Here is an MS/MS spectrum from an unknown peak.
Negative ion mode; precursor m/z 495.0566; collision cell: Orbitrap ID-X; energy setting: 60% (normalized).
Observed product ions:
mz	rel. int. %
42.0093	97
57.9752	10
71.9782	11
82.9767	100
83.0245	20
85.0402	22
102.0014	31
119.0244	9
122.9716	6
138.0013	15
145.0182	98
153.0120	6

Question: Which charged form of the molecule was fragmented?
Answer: [M-H]-
Question: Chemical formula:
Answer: C15H18F2N6O7S2
Question: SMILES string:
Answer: COC1(NC(=O)CSC(F)F)C(=O)N2C(C(=O)O)=C(CSc3nnnn3CCO)COC21
Question: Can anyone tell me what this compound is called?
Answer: Flomoxef
